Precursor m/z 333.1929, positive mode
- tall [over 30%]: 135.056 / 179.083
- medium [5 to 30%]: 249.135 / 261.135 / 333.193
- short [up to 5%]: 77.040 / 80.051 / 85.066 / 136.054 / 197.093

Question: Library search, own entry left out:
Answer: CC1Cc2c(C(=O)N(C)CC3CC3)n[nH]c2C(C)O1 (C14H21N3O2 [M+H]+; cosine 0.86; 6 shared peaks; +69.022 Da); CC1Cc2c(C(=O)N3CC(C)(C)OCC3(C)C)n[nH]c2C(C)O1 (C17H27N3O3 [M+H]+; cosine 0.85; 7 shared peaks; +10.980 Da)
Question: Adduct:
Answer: [M+H]+
Question: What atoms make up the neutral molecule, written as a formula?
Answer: C17H24N4O3
Question: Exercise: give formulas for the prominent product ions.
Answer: 249.135 C12H17N4O2+; 179.083 C9H11N2O2+; 135.056 C7H7N2O+
Question: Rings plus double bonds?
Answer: 8
Question: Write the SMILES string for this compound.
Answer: CC1Cc2c(C(=O)N(CCC#N)C3CCOCC3)n[nH]c2C(C)O1
Question: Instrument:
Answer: Bruker timsTOF Pro 2
Question: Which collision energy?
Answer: stepped 20/40/60 eV
Question: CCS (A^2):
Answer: 181.5
